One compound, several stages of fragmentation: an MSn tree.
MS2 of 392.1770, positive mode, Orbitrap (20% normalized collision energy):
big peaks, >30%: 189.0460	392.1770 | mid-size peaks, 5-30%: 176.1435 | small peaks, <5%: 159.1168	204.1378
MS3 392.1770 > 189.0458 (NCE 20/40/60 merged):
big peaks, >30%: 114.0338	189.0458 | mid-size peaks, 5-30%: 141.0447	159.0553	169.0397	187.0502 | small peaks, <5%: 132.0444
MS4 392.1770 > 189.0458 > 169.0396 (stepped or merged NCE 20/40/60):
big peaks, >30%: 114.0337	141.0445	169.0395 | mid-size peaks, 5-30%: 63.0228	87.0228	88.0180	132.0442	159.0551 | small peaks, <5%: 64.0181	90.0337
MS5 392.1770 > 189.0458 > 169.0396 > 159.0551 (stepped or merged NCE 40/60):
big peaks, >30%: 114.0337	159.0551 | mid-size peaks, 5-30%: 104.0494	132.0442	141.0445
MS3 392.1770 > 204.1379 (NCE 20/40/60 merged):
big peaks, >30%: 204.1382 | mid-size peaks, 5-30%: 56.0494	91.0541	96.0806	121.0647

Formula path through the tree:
C23H23FN3O2+ -(C13H17NO)-> C10H6FN2O+ -(FH)-> C10H5N2O+
C23H23FN3O2+ -(C10H5FN2O)-> C13H18NO+
Adduct	[M+H]+
Formula	C23H22FN3O2
Smiles	O=C(NCC1(c2ccccc2)CCCC1)C(=O)Nc1cnc2c(F)cccc2c1
